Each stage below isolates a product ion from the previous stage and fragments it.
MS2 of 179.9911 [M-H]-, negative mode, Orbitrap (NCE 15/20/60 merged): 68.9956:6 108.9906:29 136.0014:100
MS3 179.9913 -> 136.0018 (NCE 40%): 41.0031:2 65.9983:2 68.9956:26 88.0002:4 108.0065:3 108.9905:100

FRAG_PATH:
C5HF3NO3- -(CO2)-> C4HF3NO-
Best-fit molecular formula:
C5H2F3NO3
Please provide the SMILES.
C(=O)(O)c1ocnc1C(F)(F)F
State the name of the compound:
4-(trifluoromethyl)-1,3-oxazole-5-carboxylic acid
